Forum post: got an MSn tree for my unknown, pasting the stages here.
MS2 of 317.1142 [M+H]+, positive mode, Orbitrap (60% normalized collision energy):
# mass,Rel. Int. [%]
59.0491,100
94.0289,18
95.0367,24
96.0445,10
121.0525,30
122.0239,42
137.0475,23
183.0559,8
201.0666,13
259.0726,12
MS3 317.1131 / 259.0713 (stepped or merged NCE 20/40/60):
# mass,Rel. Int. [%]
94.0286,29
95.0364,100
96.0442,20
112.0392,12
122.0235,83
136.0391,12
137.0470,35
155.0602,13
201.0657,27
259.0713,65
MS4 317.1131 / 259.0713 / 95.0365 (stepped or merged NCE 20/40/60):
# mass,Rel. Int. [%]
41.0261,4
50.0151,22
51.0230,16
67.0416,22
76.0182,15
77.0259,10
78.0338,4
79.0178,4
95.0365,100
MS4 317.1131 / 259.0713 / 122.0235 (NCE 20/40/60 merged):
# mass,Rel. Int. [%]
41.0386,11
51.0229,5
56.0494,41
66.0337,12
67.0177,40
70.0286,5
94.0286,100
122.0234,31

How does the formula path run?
C16H17N2O5+, minus C3H6O gives C13H11N2O4+, minus C8H6NO3 gives C5H5NO+
C16H17N2O5+, minus C3H6O gives C13H11N2O4+, minus C7H7NO2 gives C6H4NO2+
Molecular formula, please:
C16H16N2O5
SMILES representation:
O1COc2cc(NC(=O)c3ccnc(OCCOC)c3)ccc21
